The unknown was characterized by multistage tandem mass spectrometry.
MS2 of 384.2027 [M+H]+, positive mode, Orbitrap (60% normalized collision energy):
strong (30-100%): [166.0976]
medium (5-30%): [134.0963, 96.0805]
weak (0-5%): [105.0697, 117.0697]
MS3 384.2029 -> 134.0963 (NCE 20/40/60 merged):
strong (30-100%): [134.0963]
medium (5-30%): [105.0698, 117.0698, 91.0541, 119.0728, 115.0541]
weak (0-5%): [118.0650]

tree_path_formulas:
C20H26N5O3+ -(C11H14N4O3)-> C9H12N+
Proposed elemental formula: C20H25N5O3. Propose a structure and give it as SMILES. O=C(Cn1nc2n(c1=O)CCCCC2)NCC(=O)N1CCc2ccccc2C1.
